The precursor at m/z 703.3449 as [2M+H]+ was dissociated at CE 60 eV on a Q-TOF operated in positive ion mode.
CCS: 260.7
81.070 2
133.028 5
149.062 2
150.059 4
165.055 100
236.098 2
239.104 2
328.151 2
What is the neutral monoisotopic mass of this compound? 351.1682. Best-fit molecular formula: C18H25NO6. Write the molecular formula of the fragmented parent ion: C36H51N2O12+. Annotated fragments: 165.055 C9H9O3+; 133.028 C8H5O2+. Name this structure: 2-methoxy-5-({2-[(oxan-2-yl)methoxy]propanamido}methyl)benzoic acid. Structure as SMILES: COc1ccc(CNC(=O)C(C)OCC2CCCCO2)cc1C(=O)O.
